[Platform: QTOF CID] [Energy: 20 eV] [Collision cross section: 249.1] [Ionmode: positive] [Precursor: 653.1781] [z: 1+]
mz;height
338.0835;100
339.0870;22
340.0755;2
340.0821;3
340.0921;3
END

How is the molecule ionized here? [2M+Na]+
Formula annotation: C14H18FNO4S
